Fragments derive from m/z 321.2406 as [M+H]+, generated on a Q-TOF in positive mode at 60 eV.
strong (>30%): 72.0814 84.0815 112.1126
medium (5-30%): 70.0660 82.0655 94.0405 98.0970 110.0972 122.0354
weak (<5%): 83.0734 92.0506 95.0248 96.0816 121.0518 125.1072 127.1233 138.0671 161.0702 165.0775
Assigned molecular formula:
C16H28N6O
Compound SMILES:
CCN1CCCC1CN(CCN(C)C)C(=O)c1cncnc1N
Name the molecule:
4-amino-N-[2-(dimethylamino)ethyl]-N-[(1-ethylpyrrolidin-2-yl)methyl]pyrimidine-5-carboxamide
